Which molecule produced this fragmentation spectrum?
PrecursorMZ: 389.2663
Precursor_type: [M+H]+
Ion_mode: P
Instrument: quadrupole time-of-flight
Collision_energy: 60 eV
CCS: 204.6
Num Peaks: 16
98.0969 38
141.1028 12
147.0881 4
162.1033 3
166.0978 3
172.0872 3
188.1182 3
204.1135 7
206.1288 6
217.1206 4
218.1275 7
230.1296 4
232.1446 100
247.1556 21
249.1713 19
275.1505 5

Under [M+H]+, neutral M equals 389.2663 - 1.0073 = 388.2590 Da.
31 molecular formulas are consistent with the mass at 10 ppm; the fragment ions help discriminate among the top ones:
C20H32N6O2 +0.9 ppm, 100%
C18H31F3N6 +7.2 ppm, 93%
C15H30F2N10 -8.4 ppm, 92%
The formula C20H32N6O2 best accounts for the observed fragments, at +0.9 ppm and RDBE 8.
Explaining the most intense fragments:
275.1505 C14H19N4O2+, loss of C6H14N2
249.1713 C13H21N4O+, loss of C7H12N2O
247.1556 C13H19N4O+, loss of C7H14N2O
232.1446 C13H18N3O+, loss of C7H15N3O
218.1275 C12H16N3O+, loss of C8H17N3O
206.1288 C11H16N3O+, loss of C9H17N3O
204.1135 C11H14N3O+, loss of C9H19N3O
141.1028 C7H13N2O+, loss of C13H20N4O
98.0969 C6H12N+, loss of C14H21N5O2
Pieces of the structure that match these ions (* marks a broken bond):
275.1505 *C(=O)N1CCC(c2nccc(N3CCOCC3)n2)CC1
249.1713 *N1CCC(c2nccc(N3CCOCC3)n2)CC1
247.1556 *N1CCC(c2nccc(N3CCOCC3)n2)CC1
232.1446 *CCC(CC*)c1nccc(N2CCOCC2)n1
ID: O=C(NC1CCCCNC1)N1CCC(c2nccc(N3CCOCC3)n2)CC1  FORMULA: C20H32N6O2
